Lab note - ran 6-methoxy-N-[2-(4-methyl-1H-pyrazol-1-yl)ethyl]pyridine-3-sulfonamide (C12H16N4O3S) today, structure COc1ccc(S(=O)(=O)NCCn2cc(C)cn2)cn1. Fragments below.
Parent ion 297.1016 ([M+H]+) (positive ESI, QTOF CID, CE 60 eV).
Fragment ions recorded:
strong (>30%): 93.0216
medium (5-30%): 81.0344 83.0611 [C4H7N2+] 95.0610 [C5H7N2+] 108.0452 [C6H6NO+] 109.0525
weak (<5%): 78.0342 [C5H4N+] 80.0501 [C5H6N+] 122.0722 [C6H8N3+]
